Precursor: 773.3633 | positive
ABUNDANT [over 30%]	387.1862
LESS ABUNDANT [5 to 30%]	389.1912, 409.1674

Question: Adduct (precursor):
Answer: [2M+H]+
Question: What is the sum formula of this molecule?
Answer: C20H26N4O2S
Question: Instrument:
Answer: Bruker timsTOF Pro 2
Question: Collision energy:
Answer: 20 eV
Question: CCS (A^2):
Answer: 271.6
